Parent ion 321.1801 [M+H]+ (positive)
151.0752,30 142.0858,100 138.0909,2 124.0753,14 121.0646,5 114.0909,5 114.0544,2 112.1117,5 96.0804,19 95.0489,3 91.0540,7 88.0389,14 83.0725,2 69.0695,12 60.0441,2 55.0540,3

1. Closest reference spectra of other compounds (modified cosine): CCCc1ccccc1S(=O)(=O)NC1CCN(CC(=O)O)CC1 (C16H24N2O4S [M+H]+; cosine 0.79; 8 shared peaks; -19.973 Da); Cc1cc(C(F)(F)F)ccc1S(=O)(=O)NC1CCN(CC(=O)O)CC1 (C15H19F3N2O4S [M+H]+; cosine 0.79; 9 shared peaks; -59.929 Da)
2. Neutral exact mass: 320.1736
3. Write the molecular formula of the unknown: C17H24N2O4
4. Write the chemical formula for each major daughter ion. 151.0752 C9H11O2+; 142.0858 C7H12NO2+; 124.0753 C7H10NO+; 96.0804 C6H10N+; 88.0389 C3H6NO2+
5. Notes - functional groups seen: carboxylic acid, amide, tertiary amine, benzene ring, piperidine
6. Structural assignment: CCOc1ccc(NC(=O)CC(C(=O)O)N2CCCCC2)cc1
7. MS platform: Orbitrap ID-X
8. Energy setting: NCE 60%
